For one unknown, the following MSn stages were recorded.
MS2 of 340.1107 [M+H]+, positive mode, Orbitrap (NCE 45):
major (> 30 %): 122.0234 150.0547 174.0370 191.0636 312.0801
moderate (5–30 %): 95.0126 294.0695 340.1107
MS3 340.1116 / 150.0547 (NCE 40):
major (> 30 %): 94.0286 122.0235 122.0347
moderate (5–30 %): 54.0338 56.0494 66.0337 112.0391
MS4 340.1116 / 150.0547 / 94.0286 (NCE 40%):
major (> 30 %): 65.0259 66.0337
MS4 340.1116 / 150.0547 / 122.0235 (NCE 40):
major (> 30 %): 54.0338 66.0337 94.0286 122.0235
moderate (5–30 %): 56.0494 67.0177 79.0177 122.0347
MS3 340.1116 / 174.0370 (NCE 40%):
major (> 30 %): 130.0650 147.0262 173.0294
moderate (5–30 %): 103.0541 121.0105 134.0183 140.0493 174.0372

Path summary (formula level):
C18H18N3O2S+, minus C10H10N2S gives C8H8NO2+, minus C3H4O gives C5H4NO+
C18H18N3O2S+, minus C10H10N2S gives C8H8NO2+, minus C2H4 gives C6H4NO2+
C18H18N3O2S+, minus C8H10N2O2 gives C10H8NS+
{"formula": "C18H17N3O2S", "smiles": "CCOc1ccc(C(=O)NCc2cncc(-c3cccs3)c2)cn1"}
